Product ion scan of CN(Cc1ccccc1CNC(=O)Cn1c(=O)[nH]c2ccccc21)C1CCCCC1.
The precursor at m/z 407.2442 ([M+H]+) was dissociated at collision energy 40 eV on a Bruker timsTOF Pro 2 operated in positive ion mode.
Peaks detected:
- LARGE, over 30%: 147.0559 [C8H7N2O+]	120.0811 [C8H10N+]
- MEDIUM, 5 to 30%: 175.0510 [C9H7N2O2+]	93.0699 [C7H9+]	121.0652	134.0969 [C9H12N+]
- SMALL, up to 5%: 249.1023	294.1235 [C17H16N3O2+]	325.1658 [C18H21N4O2+]	407.2432 [C24H31N4O2+]	119.0607 [C7H7N2+]	105.0701 [C8H9+]	174.0670 [C9H8N3O+]	91.0541 [C7H7+]
CCS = 197.9
